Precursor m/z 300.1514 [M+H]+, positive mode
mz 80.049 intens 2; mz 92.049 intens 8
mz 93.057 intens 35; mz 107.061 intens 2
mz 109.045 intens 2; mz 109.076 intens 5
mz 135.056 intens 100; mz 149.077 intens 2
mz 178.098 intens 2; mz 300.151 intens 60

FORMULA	C17H18FN3O
FRAGMENTS	135.056 C7H7N2O+, 109.076 C6H9N2+, 93.057 C6H7N+, 92.049 C6H6N+
GROUPS	urea, benzene ring, pyridine, aryl fluoride
SMILES	O=C(NCc1cccnc1)NC1CC(c2cccc(F)c2)C1
INSTRUMENT	Bruker timsTOF Pro 2
COLLISION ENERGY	20/40/60 eV combined
CCS	183.8
